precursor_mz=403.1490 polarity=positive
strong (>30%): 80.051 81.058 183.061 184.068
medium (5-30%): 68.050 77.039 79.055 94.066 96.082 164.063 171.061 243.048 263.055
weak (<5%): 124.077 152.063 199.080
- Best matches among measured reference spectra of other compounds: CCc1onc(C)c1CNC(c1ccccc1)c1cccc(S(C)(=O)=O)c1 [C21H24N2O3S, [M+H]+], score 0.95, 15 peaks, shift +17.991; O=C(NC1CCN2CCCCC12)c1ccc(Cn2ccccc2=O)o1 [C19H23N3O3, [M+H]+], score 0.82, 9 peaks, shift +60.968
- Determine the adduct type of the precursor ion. [M+H]+
- Proposed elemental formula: C21H23FN2O3S
- Fragment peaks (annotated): 263.055 C14H12FO2S+, 184.068 C13H9F+, 183.061 C13H8F+, 96.082 C6H10N+, 81.058 C5H7N+
- Proposed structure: CCc1onc(C)c1CNC(c1ccc(F)cc1)c1cccc(S(C)(=O)=O)c1
- Instrument: Bruker timsTOF Pro 2
- Collision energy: 60 eV
- Collision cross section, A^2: 187.4
